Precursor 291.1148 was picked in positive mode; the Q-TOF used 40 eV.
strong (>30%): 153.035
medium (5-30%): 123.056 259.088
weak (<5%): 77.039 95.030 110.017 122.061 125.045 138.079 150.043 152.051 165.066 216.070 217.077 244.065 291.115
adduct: [M+H]+
formula: C15H15FN2O3
smiles: COc1ccc(C(=O)Nc2ccc(OC)nc2C)c(F)c1
